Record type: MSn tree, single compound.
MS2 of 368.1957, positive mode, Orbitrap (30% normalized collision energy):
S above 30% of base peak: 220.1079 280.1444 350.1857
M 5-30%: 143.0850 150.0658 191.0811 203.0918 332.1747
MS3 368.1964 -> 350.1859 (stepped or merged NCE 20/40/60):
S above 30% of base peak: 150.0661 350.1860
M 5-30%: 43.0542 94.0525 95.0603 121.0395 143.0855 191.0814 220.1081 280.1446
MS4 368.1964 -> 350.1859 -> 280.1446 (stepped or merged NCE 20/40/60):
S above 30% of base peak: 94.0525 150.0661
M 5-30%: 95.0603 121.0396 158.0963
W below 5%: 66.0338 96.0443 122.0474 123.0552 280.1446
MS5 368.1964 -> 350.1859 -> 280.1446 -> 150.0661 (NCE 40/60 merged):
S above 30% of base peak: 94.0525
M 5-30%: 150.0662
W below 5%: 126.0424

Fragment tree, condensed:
C21H26N3O3+ -(H2O)-> C21H24N3O2+ -(C4H6O)-> C17H18N3O+ -(C10H10)-> C7H8N3O+
- Adduct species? [M+H]+
- Which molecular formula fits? C21H25N3O3
- Assigned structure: CC(C)C(=O)Nc1cc(C(=O)N2CCC(O)(c3ccccc3)CC2)ccn1
